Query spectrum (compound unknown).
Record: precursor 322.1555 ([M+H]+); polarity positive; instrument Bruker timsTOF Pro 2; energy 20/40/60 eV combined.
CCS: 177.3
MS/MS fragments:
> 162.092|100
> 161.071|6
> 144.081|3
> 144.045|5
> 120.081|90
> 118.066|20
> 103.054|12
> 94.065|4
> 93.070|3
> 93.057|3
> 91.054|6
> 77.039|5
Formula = C19H19N3O2
Smiles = CC(=O)Nc1cccc(C(C)NC(=O)c2cc3ccccc3[nH]2)c1
